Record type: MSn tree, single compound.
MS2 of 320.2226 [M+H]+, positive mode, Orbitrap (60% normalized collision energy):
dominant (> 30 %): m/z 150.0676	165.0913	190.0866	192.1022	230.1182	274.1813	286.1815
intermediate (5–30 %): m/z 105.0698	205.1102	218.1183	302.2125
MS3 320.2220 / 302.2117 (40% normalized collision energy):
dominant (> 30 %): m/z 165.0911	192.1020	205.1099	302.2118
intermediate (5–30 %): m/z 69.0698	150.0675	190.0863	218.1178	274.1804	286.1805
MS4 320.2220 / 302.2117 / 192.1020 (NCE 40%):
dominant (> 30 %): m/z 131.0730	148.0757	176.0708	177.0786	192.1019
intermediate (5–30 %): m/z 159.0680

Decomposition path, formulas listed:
C19H30NO3+, minus H2O gives C19H28NO2+, minus C8H14 gives C11H14NO2+
FORMULA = C19H29NO3
CLASS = Organoheterocyclic compounds / Tetrahydroisoquinolines
SMILES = COc1cc2c(cc1OC)C1CC(O)C(CC(C)C)CN1CC2
